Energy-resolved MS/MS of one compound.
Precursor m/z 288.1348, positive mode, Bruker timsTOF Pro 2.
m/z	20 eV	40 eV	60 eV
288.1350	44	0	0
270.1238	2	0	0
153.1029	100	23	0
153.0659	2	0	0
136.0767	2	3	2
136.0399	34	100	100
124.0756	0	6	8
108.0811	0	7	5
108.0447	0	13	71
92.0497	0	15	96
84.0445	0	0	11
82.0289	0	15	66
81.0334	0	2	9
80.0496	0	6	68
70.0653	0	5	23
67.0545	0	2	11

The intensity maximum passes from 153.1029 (C8H13N2O+) at low energy to 136.0399 (C7H6NO2+) at high energy.
ADDUCT	[M+H]+
FORMULA	C15H17N3O3
SMILES	Cc1cc(C2CCCN2C(=O)c2cncc(C)c2O)on1
